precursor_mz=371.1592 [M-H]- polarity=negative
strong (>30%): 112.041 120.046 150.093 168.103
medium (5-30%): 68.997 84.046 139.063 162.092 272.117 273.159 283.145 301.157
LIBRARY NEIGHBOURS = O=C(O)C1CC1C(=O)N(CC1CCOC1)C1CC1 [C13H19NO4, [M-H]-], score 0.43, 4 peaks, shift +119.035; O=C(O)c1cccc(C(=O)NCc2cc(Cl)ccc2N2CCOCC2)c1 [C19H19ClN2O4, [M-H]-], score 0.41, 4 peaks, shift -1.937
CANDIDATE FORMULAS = C18H23F3N2O3 (+1.1 ppm), C15H28Cl2F2N4 (+1.5 ppm), C16H34ClO3PS (+2.7 ppm), C17H29N2O3PS (+7.6 ppm), C13H22ClFN10 (-9.9 ppm); 80 CHNOPSFCl formulas within 10 ppm
FORMULA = C18H23F3N2O3
SMILES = C(C)C(NC(=O)C1CCCN(C(=O)c2ccccc2)C1)C(O)C(F)(F)F
INSTRUMENT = Bruker timsTOF Pro 2
COLLISION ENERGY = 40 eV
CCS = 183.2
